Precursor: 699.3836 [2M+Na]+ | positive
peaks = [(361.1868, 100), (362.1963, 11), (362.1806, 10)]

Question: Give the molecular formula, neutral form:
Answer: C17H22N8
Question: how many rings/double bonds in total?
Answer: 11
Question: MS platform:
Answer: Bruker timsTOF Pro 2
Question: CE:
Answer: 20 eV
Question: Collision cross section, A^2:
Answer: 243.3
